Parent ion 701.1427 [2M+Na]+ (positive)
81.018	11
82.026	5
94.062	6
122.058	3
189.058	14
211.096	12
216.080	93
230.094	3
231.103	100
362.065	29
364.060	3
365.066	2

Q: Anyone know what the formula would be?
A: C16H18FNO2S2
Q: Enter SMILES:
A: CC(C)C(NC(=O)CS(=O)c1cccs1)c1ccc(F)cc1
Q: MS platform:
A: Bruker timsTOF Pro 2
Q: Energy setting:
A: 60 eV
Q: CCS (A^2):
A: 252.0
